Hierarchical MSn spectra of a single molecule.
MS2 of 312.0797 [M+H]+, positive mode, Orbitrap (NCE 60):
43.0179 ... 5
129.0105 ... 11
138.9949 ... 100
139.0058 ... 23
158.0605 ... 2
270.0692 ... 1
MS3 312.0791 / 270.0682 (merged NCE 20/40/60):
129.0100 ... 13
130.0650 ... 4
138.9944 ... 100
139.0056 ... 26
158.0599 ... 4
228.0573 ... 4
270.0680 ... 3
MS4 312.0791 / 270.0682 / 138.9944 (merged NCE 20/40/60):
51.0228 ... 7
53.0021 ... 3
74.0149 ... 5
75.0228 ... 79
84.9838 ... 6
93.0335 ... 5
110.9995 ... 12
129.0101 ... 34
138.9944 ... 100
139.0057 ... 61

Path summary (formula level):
C18H15ClNO2+, minus C2H2O gives C16H13ClNO+, minus C9H9N gives C7H4ClO+
Question: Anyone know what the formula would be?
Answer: C18H14ClNO2
Question: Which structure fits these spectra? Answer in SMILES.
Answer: CC(=O)c1c(C)c(C(=O)c2ccc(Cl)cc2)n2ccccc12
